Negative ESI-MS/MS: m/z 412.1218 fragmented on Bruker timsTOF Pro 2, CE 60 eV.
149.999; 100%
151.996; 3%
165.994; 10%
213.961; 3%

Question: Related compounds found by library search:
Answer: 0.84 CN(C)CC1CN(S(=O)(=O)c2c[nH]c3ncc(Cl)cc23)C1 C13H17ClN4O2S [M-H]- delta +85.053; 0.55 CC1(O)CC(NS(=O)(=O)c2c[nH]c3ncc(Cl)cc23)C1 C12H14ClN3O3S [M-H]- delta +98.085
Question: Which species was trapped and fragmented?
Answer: [M-H]-
Question: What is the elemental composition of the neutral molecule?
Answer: C17H24ClN5O3S
Question: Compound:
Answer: 2-[4-({4-chloro-1H-pyrrolo[2,3-b]pyridin-3-yl}sulfonyl)piperazin-1-yl]-N,N-diethylacetamide
Question: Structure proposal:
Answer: CCN(CC)C(=O)CN1CCN(S(=O)(=O)c2c[nH]c3nccc(Cl)c23)CC1
